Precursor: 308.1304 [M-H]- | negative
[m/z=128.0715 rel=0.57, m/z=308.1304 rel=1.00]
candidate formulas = C16H20FNO4 (+0.1 ppm), C12H19N7OS (+1.6 ppm), C17H21F2NS (+4.5 ppm); 16 CHNOPSFCl formulas within 5 ppm
formula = C16H20FNO4
fragments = 128.0715 C6H10NO2-
rdbe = 7
smiles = C(=O)(NCC(Cc1cccc(F)c1)C(=O)O)C1CCCCO1
instrument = Orbitrap ID-X
collision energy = NCE 20
